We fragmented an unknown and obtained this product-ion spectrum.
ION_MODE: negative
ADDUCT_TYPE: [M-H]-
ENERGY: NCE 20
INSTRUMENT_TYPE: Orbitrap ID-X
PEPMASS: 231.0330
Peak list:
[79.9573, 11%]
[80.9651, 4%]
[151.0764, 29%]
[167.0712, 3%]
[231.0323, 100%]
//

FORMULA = C9H12O5S
SMILES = Cc1cc(OS(=O)(=O)O)c(C)c(O)c1C
